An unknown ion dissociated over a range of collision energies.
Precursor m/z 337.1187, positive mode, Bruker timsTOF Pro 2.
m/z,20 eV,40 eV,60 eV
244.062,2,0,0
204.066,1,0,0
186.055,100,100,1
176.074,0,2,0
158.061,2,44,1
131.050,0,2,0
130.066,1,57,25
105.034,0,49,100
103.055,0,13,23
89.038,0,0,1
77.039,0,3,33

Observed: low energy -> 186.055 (C11H8NO2+) base peak; high energy -> 105.034 (C7H5O+) base peak.
Adduct: [M+H]+
Note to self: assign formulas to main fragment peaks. 186.055 C11H8NO2+, 158.061 C10H8NO+, 130.066 C9H8N+, 105.034 C7H5O+, 77.039 C6H5+
Elemental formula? C19H16N2O4
Best-matching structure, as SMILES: Cc1nc(C(=O)OCC(=O)Nc2ccccc2)c(-c2ccccc2)o1
